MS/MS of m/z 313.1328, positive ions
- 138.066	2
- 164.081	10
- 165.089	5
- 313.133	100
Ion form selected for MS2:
[M+H]+
From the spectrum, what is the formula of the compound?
C13H20N4O3S
Write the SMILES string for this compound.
COc1ccnc(N2CC(CN(C)S(=O)(=O)C3CC3)C2)n1
Which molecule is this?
N-{[1-(4-methoxypyrimidin-2-yl)azetidin-3-yl]methyl}-N-methylcyclopropanesulfonamide
Instrument:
Orbitrap ID-X
Collision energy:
20% (normalized)
